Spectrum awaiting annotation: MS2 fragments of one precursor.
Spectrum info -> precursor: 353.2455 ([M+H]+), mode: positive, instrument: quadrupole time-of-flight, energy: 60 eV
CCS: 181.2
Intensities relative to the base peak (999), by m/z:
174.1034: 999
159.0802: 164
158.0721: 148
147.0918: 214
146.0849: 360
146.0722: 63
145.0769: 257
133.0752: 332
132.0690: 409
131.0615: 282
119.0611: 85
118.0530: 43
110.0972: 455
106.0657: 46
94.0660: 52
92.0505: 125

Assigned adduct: [M+H]+. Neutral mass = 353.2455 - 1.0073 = 352.2382 Da.
10 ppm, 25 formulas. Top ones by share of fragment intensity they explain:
C17H29FN6O -1.3 ppm, 88%
C20H28N6 +1.9 ppm, 92%
C17H32N6S -7.6 ppm, 88%
C20H33FN2S +9.6 ppm, 58%
Selected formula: C20H28N6 (error +1.9 ppm, RDBE 10).
Fragment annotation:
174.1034 C10H12N3+, loss of C10H17N3
159.0802 C9H9N3+, loss of C11H20N3
147.0918 C9H11N2+, loss of C11H18N4
146.0849 C9H10N2+, loss of C11H19N4
145.0769 C9H9N2+, loss of C11H20N4
133.0752 C8H9N2+, loss of C12H20N4
132.0690 C8H8N2+, loss of C12H21N4
131.0615 C8H7N2+, loss of C12H22N4
110.0972 C7H12N+, loss of C13H17N5
Match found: C20H28N6 / c1cccc2nc(N(C)CC3CCCN(C)C3c3ccnn3C)n(C)c12
